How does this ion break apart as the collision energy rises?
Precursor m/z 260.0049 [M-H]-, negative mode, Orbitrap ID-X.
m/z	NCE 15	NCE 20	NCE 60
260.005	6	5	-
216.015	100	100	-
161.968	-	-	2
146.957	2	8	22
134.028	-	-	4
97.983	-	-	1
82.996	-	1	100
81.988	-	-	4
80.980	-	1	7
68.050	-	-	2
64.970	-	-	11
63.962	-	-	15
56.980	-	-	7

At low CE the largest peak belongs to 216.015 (C8H10NO2S2-); by high CE, 82.996 (C4H3S-) is largest.
Q: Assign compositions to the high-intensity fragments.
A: 216.015 C8H10NO2S2-, 146.957 C4H3O2S2-, 82.996 C4H3S-, 64.970 HO2S-, 63.962 O2S-
Q: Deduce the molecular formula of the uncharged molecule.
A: C9H11NO4S2
Q: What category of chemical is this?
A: Thiophenes / Thiophene carboxylic acids and derivatives
Q: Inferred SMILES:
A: O=C(O)c1cc(S(=O)(=O)N2CCCC2)cs1
